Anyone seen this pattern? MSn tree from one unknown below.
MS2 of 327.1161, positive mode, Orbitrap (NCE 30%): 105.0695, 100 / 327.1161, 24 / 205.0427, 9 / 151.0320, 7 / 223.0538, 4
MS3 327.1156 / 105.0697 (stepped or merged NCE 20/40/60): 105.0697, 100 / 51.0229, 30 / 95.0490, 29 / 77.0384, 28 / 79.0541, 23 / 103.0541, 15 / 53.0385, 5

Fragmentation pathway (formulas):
C18H19N2O2S+, minus C10H10N2O2S gives C8H9+
{"adduct": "[M+H]+", "formula": "C18H18N2O2S", "smiles": "O=C(O)CCn1c(SCCc2ccccc2)nc2ccccc21"}
